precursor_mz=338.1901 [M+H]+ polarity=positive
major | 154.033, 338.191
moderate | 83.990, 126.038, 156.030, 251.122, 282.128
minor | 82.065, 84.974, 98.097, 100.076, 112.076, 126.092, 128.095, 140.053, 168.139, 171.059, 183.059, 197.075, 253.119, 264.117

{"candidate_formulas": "C17H27N3O2S (+1.3 ppm), C12H28ClN7S (+3.8 ppm), C15H26F3N3S (+8.5 ppm); 28 CHNOPSFCl formulas within 10 ppm", "formula": "C17H27N3O2S", "fragments": "282.128 C13H20N3O2S+; 251.122 C13H19N2OS+; 154.033 C7H8NOS+; 126.038 C6H8NS+; 83.990 C3H2NS+", "neutral_losses": "C4H9NO (morpholine) to 251.122", "diagnostic_ions": "100.076 = methylene-morpholinium", "smiles": "CCC1CN(C(=O)c2csc(C(C)C)n2)CC1N1CCOCC1", "instrument": "Bruker timsTOF Pro 2", "collision_energy": "stepped 20/40/60 eV", "ccs": "180.7"}
